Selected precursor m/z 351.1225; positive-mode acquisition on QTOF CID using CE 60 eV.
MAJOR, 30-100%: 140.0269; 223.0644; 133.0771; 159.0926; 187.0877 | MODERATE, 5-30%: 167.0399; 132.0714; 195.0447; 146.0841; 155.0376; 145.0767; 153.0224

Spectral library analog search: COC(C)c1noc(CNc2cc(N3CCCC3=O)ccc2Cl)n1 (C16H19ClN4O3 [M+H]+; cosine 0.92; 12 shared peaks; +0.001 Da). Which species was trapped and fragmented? [M+H]+. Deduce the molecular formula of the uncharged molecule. C16H19ClN4O3. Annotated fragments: 223.0644 C11H12ClN2O+, 167.0399 C8H8ClN2+, 140.0269 C7H7ClN+. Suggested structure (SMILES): COCCc1noc(CNc2cc(N3CCCC3=O)ccc2Cl)n1.
